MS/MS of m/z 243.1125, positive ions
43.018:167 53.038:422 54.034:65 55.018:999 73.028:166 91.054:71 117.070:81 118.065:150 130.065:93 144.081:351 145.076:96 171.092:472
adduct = [M+H]+
formula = C14H14N2O2
groups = carboxylic acid; benzene ring; pyrazole
smiles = O=C(O)C1CCC1n1cc(-c2ccccc2)cn1
name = 2-(4-phenyl-1H-pyrazol-1-yl)cyclobutane-1-carboxylic acid
instrument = Orbitrap ID-X
collision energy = 60% (normalized)
